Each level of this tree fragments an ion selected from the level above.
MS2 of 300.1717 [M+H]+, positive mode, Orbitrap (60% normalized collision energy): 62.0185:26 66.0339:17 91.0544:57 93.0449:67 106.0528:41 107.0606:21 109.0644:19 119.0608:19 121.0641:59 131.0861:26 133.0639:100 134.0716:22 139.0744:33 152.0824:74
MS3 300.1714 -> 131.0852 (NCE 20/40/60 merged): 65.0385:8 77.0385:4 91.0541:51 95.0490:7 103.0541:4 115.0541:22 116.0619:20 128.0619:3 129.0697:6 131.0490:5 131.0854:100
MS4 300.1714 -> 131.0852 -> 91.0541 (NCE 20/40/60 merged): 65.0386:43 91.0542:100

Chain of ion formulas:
C17H22N3O2+ -(C7H11N3O2)-> C10H11+ -(C3H4)-> C7H7+
Formula	C17H21N3O2
Smiles	COCc1cc(N2CCC(c3ccccc3OC)C2)ncn1
